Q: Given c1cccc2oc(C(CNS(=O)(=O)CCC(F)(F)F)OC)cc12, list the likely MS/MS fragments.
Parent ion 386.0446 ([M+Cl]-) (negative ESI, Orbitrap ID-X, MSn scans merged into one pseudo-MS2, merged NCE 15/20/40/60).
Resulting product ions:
STRONG, >30%: 254.0492 [C11H12NO4S-]; 350.0679 [C14H15F3NO4S-]
MEDIUM, 5-30%: 63.9622 [O2S-]; 64.9700 [HO2S-]; 146.0373; 158.0609 [C10H8NO-]; 161.0606 [C10H9O2-]; 190.0870 [C11H12NO2-]
WEAK, <5%: 61.9705 [NOS-]; 79.9810 [H2NO2S-]; 82.9608; 131.0502 [C9H7O-]; 177.0015; 330.0615 [C14H14F2NO4S-]
